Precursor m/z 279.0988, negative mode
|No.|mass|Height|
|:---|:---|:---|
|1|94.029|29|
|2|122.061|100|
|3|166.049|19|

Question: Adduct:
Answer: [M-H]-
Question: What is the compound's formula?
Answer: C13H16N2O5
Question: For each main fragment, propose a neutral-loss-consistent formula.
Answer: 122.061 C7H8NO-; 94.029 C5H4NO-
Question: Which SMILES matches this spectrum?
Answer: CCOc1ccc(C(=O)N2CCOCC2C(=O)O)cn1
Question: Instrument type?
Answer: Bruker timsTOF Pro 2
Question: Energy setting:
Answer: 40 eV
Question: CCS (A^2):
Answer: 180.1
